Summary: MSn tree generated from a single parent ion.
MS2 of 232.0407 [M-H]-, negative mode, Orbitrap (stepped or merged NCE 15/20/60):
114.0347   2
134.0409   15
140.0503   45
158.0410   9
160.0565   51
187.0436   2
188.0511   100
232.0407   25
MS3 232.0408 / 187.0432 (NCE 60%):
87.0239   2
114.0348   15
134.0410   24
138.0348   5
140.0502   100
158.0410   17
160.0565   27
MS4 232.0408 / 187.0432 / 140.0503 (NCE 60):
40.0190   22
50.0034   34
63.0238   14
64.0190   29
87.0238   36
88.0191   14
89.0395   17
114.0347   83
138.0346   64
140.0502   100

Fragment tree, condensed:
C12H7FNO3-, minus CHO2 gives C11H6FNO-, minus CFO gives C10H6N-
- Which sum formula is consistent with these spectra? C12H8FNO3
- Proposed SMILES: O=C(O)c1ccc(=O)n(-c2cccc(F)c2)c1
